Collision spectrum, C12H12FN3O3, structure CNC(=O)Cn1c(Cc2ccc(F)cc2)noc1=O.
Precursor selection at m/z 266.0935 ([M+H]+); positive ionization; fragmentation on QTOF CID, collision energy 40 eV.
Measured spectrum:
strong (>30%): 109.045 [C7H6F+] 135.048
medium (5-30%): 124.056 150.060 [C8H7FN2+] 163.068 [C9H8FN2+]
weak (<5%): 83.029 108.037 [C7H5F+] 122.040 146.041 149.052 [C8H6FN2+]
